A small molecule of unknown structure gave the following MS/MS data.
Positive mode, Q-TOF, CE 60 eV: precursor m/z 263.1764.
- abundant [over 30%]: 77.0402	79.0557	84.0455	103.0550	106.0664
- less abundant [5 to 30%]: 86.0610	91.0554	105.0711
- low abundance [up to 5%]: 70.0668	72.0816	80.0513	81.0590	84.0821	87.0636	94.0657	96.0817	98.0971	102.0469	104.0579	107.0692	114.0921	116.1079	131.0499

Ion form [M+H]+; neutral M computed as 263.1764 - 1.0073 = 262.1691.
Candidates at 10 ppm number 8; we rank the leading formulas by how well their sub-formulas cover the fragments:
C15H22N2O2 +3.8 ppm, 98%
C8H19FN8O +9.7 ppm, 56%
C12H23FN2O3 -0.6 ppm, 53%
C8H22N8S +1.2 ppm, 24%
C15H22N2O2 explains the most fragment signal, so it is taken as the formula (+3.8 ppm, 6 rings plus double bonds).
Major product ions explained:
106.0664 C7H8N+, loss of C8H15NO2
105.0711 C8H9+, loss of C7H14N2O2
103.0550 C8H7+, loss of C7H16N2O2
94.0657 C6H8N+, loss of C9H15NO2
91.0554 C7H7+, loss of C8H16N2O2; benzyl/tropylium
86.0610 C4H8NO+, loss of C11H15NO
84.0455 C4H6NO+, loss of C11H17NO
79.0557 C6H7+, loss of C9H16N2O2
77.0402 C6H5+, loss of C9H18N2O2; phenyl
Which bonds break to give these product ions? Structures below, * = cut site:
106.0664 *C(N)c1ccccc1
105.0711 *CC(*)c1ccccc1
103.0550 *CC(*)c1ccccc1
91.0554 *C(*)c1ccccc1
The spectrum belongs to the C15H22N2O2 compound CC1CN(C(=O)CC(N)c2ccccc2)CCCO1.
